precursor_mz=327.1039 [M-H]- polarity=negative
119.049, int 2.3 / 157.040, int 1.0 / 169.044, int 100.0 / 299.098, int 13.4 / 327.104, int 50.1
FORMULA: C15H16N6OS
PRECURSOR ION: C15H15N6OS-
GROUPS: amide, benzene ring, thiazole
SMILES: CCCc1ncc(C(=O)NCc2ccc(-c3nnn[nH]3)cc2)s1
INSTRUMENT: Bruker timsTOF Pro 2
COLLISION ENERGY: 20 eV
CCS: 194.3
